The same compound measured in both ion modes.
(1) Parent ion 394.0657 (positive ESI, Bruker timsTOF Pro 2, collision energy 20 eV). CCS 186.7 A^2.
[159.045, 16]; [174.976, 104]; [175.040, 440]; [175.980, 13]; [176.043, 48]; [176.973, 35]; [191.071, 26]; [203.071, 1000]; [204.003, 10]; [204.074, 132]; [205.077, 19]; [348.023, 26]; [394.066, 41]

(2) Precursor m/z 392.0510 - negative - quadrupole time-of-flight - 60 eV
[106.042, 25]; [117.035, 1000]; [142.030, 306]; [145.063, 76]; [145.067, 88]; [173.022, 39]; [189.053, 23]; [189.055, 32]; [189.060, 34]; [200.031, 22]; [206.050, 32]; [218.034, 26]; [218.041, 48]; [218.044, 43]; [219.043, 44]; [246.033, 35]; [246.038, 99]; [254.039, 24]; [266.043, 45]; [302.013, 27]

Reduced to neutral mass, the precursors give 393.0584 from 394.0657 as [M+H]+, 393.0583 from 392.0510 as [M-H]-.
{"formula": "C19H14ClF2NO4", "fragments": "from the [M-H]- precursor, 266.043 C16H6F2NO-; 218.044 C11H8NO4-; 189.055 C11H9O3-; 142.030 C9H4NO-; 117.035 C8H5O-", "smiles": "CCOC(=O)c1oc2ccccc2c1CNC(=O)c1cc(F)c(F)cc1Cl", "name": "ethyl 3-{[(2-chloro-4,5-difluorophenyl)formamido]methyl}-1-benzofuran-2-carboxylate"}
